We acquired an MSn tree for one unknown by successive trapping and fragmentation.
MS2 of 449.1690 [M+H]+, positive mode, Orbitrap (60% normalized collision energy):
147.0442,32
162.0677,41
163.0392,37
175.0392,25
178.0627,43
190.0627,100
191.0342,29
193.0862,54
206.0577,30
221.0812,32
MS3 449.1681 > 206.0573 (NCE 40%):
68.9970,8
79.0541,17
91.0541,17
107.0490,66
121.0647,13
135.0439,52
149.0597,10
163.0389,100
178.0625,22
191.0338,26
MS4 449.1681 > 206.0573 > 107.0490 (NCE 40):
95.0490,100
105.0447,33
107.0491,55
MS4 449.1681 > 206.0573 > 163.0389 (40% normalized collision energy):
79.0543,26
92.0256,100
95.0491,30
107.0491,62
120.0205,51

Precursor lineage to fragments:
C23H24F3N2O4+ -(C12H14F3N2)-> C11H10O4+ -(C4H3O3)-> C7H7O+
C23H24F3N2O4+ -(C12H14F3N2)-> C11H10O4+ -(C2H3O)-> C9H7O3+
formula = C23H23F3N2O4
smiles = COc1cc(C=CC(=O)NCCn2c(C(F)(F)F)cc3ccccc32)cc(OC)c1OC
name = TG6-10-1
